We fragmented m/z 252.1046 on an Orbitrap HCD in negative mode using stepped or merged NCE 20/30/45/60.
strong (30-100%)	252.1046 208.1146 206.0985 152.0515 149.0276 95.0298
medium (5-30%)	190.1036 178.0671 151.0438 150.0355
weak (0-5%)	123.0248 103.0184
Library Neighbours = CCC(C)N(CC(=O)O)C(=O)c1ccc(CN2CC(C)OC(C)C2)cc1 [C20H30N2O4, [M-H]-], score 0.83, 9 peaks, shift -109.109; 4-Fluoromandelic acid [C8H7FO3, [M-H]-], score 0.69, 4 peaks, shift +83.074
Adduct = [M-H]-
Formula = C13H16FNO3
Fragments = 208.1146 C12H15FNO-, 206.0985 C12H13FNO-, 152.0515 C8H7FNO-, 151.0438 C8H6FNO-, 95.0298 C6H4F-
Smiles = CCC(C)N(CC(=O)O)C(=O)c1ccc(F)cc1
